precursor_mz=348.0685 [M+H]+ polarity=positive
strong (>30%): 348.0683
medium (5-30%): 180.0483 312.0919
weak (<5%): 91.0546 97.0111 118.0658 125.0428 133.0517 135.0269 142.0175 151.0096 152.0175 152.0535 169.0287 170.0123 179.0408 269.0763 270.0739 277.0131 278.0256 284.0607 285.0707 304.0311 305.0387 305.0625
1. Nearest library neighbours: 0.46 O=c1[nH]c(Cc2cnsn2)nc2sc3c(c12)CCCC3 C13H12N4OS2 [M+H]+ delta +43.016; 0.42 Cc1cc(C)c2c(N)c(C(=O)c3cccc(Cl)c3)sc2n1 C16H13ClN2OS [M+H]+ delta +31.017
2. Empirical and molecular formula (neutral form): C15H14ClN5OS
3. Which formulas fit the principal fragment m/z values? 312.0919 C15H14N5OS+
4. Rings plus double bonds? 11
5. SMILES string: Cn1ncc(C=C(Cl)c2nc3sc4c(c3c(=O)[nH]2)CCCC4)n1
6. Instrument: Bruker timsTOF Pro 2
7. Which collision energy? stepped 20/40/60 eV
8. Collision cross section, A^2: 180.5
